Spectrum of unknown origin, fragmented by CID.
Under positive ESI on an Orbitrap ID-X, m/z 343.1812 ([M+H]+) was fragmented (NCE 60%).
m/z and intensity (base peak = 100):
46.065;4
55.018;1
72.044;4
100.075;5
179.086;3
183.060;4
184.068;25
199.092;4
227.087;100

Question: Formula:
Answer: C20H23FN2O2
Question: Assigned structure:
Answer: c1c(-c2ccc(C(=O)NCCC(=O)N(C)C)c(F)c2)ccc(C)c1C
